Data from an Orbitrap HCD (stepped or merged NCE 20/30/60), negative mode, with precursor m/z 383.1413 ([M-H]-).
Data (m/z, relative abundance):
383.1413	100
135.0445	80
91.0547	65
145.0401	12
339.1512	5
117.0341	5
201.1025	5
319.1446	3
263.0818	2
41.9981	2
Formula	C21H21FN2O4
Smiles	O=C(Cc1cccc(C(=O)O)c1)NC1CCN(C(=O)c2ccccc2F)CC1
